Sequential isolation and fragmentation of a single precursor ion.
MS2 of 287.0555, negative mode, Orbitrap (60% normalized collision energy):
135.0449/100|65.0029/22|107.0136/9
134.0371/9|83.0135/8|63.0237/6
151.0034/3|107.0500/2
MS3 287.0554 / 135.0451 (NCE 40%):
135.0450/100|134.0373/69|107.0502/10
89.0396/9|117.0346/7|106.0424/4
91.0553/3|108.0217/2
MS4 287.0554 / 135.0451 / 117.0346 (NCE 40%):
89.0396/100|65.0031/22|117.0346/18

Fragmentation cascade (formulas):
C15H11O6-, minus C7H4O4 gives C8H7O2-, minus H2O gives C8H5O-
PRECURSOR_TYPE: [M-H]-
State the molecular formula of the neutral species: C15H12O6
What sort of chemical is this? Flavonoids / Flavans
Putative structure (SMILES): O=C1CC(c2ccc(O)c(O)c2)Oc2cc(O)cc(O)c21
Compound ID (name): Eriodictyol
